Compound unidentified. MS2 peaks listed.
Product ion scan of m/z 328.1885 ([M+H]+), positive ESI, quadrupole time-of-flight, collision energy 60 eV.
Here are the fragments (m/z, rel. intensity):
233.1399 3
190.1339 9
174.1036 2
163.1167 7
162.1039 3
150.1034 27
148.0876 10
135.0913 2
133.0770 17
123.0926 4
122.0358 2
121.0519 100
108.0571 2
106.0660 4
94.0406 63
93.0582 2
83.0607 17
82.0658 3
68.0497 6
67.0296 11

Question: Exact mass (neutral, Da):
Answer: 327.1808
Question: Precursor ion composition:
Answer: C16H22N7O+
Question: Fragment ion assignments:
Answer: 190.1339 C11H16N3+, 150.1034 C8H12N3+, 148.0876 C8H10N3+, 133.0770 C8H9N2+, 121.0519 C5H5N4+, 94.0406 C4H4N3+, 83.0607 C4H7N2+, 68.0497 C4H6N+
Question: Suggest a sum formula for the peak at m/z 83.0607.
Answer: C4H7N2+
Question: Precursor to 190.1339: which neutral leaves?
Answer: C5H6N4O
Question: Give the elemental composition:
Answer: C16H21N7O
Question: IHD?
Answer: 10
Question: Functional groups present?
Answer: amide; aniline nitrogen; pyrimidine
Question: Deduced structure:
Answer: Cc1cc(NCC(C)NC(=O)c2nccnc2N)nc(C2CC2)n1
Question: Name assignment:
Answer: 3-amino-N-[(2S)-1-[(2-cyclopropyl-6-methylpyrimidin-4-yl)amino]propan-2-yl]pyrazine-2-carboxamide
